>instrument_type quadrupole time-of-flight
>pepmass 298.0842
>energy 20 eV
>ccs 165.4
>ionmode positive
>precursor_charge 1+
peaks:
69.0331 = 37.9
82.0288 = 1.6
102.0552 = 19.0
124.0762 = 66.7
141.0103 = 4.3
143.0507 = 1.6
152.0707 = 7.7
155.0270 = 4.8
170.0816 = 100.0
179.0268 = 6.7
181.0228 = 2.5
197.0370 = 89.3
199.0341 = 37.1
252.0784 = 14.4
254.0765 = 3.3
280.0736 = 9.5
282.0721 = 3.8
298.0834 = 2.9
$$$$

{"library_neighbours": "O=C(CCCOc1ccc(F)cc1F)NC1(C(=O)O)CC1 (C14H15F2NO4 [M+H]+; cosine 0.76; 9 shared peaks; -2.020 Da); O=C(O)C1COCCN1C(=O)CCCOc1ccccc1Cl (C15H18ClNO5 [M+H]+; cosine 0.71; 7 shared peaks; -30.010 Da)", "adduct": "[M+H]+", "candidate_formulas": "C14H16ClNO4 (+0.5 ppm), C8H8F5N7 (+2.7 ppm), C15H12ClN5 (-4.0 ppm), C11H13FN5O2P (-7.3 ppm), C12H15ClF3NO2 (+8.7 ppm); 42 CHNOPSFCl formulas within 10 ppm", "formula": "C14H16ClNO4", "fragments": "280.0736 C14H15ClNO3+; 252.0784 C13H15ClNO2+; 197.0370 C10H10ClO2+; 170.0816 C8H12NO3+; 152.0707 C8H10NO2+; 124.0762 C7H10NO+; 102.0552 C4H8NO2+; 69.0331 C4H5O+", "smiles": "O=C(CCCOc1ccccc1Cl)NC1(C(=O)O)CC1"}
